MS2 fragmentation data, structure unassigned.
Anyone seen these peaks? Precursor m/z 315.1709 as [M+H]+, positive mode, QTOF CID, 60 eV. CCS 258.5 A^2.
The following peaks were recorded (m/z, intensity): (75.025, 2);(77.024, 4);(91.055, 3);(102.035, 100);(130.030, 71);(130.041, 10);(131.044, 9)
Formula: C18H22N2O3
Smiles: COC1CCCC1C1COCCN1C(=O)c1ccc(C#N)cc1
